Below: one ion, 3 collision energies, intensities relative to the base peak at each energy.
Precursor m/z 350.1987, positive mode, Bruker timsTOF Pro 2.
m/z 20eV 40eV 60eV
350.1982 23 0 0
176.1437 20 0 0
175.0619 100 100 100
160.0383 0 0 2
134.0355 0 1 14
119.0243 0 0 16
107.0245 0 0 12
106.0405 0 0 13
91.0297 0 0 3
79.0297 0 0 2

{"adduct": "[M+H]+", "fragments": "176.1437 C12H18N+, 175.0619 C8H7N4O+", "formula": "C20H23N5O", "name": "2,5-dimethyl-N-{2-methyl-[1,2,4]triazolo[1,5-a]pyridin-6-yl}-3-phenylpyrrolidine-1-carboxamide", "smiles": "Cc1nc2ccc(NC(=O)N3C(C)CC(c4ccccc4)C3C)cn2n1"}
